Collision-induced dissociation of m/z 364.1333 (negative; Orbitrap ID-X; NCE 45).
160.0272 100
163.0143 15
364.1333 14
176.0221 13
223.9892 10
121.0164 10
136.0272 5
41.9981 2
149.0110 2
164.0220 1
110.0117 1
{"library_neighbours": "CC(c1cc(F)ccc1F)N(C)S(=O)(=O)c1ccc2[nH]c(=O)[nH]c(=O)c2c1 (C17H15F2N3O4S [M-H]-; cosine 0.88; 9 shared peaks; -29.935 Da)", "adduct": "[M-H]-", "candidate_formulas": "C16H25ClFNO5 (+0.1 ppm), C17H23N3O4S (-1.0 ppm), C15H17F2N7O2 (-1.7 ppm), C9H25ClFN7O3S (-1.7 ppm), C17H26ClF2NOS (+3.9 ppm); 44 CHNOPSFCl formulas within 5 ppm", "formula": "C17H23N3O4S", "precursor_ion": "C17H22N3O4S-", "fragments": "223.9892 C8H4N2O4S-, 160.0272 C8H4N2O2-", "diagnostic_ions": "41.9981 = cyanate", "smiles": "CC(C1CCCCC1)N(C)S(=O)(=O)c1ccc2[nH]c(=O)[nH]c(=O)c2c1"}
